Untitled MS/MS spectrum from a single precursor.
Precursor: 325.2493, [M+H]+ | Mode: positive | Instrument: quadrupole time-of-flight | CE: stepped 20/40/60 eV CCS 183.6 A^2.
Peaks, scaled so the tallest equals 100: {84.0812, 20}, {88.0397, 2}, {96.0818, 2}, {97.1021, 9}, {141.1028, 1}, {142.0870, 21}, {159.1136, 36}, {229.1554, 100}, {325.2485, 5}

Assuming [M+H]+, subtracting the adduct gives 325.2493 - 1.0073 = 324.2420 Da for the neutral.
Only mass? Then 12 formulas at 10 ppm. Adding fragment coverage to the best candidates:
C11H32N8OS +0.1 ppm, 98%
C18H32N2O3 +2.3 ppm, 100%
C12H33N6O2P +5.4 ppm, 87%
C11H29FN8O2 +7.0 ppm, 87%
The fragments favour C18H32N2O3 (+2.3 ppm; RDBE 4).
Reading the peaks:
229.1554 C11H21N2O3+, loss of C7H12
159.1136 C7H15N2O2+, loss of C11H18O
142.0870 C7H12NO2+, loss of C11H21NO
97.1021 C7H13+, loss of C11H20N2O3
84.0812 C5H10N+, loss of C13H23NO3; tetrahydropyridinium (piperidine type)
Substructures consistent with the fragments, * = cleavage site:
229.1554 *OCC(=O)N1CCC(NC(=O)C(C)C)CC1
159.1136 *NC1CCN(C(=O)CO*)CC1
142.0870 *OCC(=O)N1CCC(*)CC1
97.1021 *C1CCCCC1C
Structure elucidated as CC(C)C(=O)NC1CCN(C(=O)COC2CCCCC2C)CC1; its formula is C18H32N2O3.
